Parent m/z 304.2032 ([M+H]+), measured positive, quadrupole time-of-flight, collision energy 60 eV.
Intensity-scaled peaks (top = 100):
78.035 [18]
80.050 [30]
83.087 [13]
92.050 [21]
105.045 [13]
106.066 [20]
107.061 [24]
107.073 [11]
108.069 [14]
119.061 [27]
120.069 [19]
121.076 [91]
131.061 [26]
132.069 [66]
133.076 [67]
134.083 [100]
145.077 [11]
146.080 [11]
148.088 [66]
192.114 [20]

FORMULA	C17H25N3O2
FRAGMENTS	148.088 C8H10N3+, 134.083 C8H10N2+, 133.076 C8H9N2+, 132.069 C8H8N2+, 131.061 C8H7N2+, 121.076 C7H9N2+, 119.061 C7H7N2+, 80.050 C5H6N+
SMILES	O=C(CC1CCCC1)NCc1ccnc(N2CCOCC2)c1
